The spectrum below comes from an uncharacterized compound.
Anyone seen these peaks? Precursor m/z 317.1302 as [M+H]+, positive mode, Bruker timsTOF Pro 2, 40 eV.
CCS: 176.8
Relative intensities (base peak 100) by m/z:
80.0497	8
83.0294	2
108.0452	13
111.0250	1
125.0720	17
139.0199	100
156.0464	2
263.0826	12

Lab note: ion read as [M+H]+, so M = 317.1302 - 1.0073 = 316.1229 Da.
Of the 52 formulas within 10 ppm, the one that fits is C17H17FN2O3 (+1.9 ppm, RDBE 10).
Fragment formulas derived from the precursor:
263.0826 C13H12FN2O3+, loss of C4H6
139.0199 C7H4FO2+, loss of C10H14N2O
80.0497 C5H6N+, loss of C12H12FNO3
These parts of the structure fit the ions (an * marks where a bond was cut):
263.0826 *Oc1cc(CNC(=O)c2ccc(O)cc2F)ccn1
139.0199 *C(=O)c1ccc(O)cc1F
80.0497 *c1ccnc(*)c1
The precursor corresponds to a C17H17FN2O3 species with structure O=C(NCc1ccnc(OCC2CC2)c1)c1ccc(O)cc1F.
